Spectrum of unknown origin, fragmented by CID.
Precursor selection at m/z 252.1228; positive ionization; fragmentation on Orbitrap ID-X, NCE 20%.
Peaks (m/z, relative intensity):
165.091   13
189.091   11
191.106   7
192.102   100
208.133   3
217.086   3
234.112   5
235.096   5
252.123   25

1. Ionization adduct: [M+H]+
2. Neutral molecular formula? C13H17NO4
3. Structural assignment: COc1cc2c(cc1OC)C(CC(=O)O)NCC2
